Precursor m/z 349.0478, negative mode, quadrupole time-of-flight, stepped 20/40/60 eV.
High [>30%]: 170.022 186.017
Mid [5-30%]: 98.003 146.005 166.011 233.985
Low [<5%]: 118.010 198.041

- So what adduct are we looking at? [M-H]-
- Determine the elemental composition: C13H13F3N2O4S
- In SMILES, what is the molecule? CCCN(CC(=O)O)S(=O)(=O)c1ccc(C(F)(F)F)cc1C#N
